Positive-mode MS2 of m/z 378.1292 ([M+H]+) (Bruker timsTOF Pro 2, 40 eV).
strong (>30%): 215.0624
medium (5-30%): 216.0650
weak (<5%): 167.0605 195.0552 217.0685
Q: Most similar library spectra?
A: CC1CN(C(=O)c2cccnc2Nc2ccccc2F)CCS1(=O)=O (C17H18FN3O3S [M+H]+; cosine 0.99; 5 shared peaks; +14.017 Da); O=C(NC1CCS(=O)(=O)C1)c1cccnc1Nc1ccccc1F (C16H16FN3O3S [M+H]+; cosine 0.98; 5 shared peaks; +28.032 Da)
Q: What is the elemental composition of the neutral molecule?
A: C18H20FN3O3S
Q: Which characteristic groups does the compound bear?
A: amide; sulfone; aniline nitrogen; benzene ring; pyridine; aryl fluoride
Q: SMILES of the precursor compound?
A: CC1(C)CN(C(=O)c2cccnc2Nc2ccccc2F)CCS1(=O)=O
